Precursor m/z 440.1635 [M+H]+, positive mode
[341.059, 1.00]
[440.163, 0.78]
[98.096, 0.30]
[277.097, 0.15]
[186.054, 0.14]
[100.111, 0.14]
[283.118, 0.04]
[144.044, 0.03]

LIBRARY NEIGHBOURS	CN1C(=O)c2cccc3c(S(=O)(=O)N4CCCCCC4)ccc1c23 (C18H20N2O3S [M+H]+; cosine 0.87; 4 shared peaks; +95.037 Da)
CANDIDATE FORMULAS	C26H22ClN5 (-0.3 ppm), C23H25N3O4S (-0.8 ppm), C20H32ClF2NOS2 (-4.5 ppm); 102 CHNOPSFCl formulas within 5 ppm
FORMULA	C23H25N3O4S
GROUPS	amide; sulfonamide; benzene ring; piperidine
SMILES	Cc1onc(-c2ccccc2)c1C(=O)Nc1ccc(S(=O)(=O)N2CCC(C)CC2)cc1
NAME	5-methyl-N-{4-[(4-methylpiperidin-1-yl)sulfonyl]phenyl}-3-phenyl-1,2-oxazole-4-carboxamide
INSTRUMENT	Orbitrap ID-X
COLLISION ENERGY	NCE 20
